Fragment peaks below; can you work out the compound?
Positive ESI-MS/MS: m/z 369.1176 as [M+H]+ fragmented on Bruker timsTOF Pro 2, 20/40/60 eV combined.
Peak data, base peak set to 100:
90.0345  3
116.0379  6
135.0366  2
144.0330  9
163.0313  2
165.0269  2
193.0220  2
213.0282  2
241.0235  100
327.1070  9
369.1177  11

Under [M+H]+, neutral M equals 369.1176 - 1.0073 = 368.1103 Da.
Of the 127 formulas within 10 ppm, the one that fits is C16H15F3N4O3 (+1.9 ppm, RDBE 10).
What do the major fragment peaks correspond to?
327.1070 C14H14F3N4O2+, loss of ketene (C2H2O)
241.0235 C10H4F3N2O2+, loss of C6H12N2O
The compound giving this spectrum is 1-(4-{4-[5-(trifluoromethyl)-1,2,4-oxadiazol-3-yl]benzoyl}piperazin-1-yl)ethan-1-one, C16H15F3N4O3, SMILES CC(=O)N1CCN(C(=O)c2ccc(-c3noc(C(F)(F)F)n3)cc2)CC1.
